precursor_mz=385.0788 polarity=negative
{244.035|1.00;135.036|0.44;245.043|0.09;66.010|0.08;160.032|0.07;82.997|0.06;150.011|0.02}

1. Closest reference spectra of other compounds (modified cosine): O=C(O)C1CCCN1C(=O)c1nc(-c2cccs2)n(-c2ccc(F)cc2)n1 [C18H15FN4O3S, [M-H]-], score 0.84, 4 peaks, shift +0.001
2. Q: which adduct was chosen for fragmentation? [M-H]-
3. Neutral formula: C18H15FN4O3S
4. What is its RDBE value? 13
5. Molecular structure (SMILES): O=C(O)C1CCCN1C(=O)c1nc(-c2cccs2)n(-c2cccc(F)c2)n1
6. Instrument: Bruker timsTOF Pro 2
7. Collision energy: 40 eV
8. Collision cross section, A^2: 190.8
